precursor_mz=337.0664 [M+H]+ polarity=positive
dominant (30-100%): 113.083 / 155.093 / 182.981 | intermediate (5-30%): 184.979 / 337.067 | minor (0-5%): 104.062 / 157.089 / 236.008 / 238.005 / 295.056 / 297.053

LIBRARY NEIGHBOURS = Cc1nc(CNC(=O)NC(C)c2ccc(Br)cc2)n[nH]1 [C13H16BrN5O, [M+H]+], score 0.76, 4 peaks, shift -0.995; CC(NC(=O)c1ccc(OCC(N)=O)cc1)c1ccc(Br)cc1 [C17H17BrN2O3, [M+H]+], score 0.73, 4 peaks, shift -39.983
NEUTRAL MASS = 336.0586
FORMULA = C14H17BrN4O
FRAGMENTS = 182.981 C8H8Br+; 155.093 C6H11N4O+; 113.083 C4H9N4+
RDBE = 8
GROUPS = amide; benzene ring; aryl bromide
SMILES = CC(=O)N(C)Cc1cn(C(C)c2ccccc2Br)nn1
INSTRUMENT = Bruker timsTOF Pro 2
COLLISION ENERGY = 20 eV
CCS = 167.7
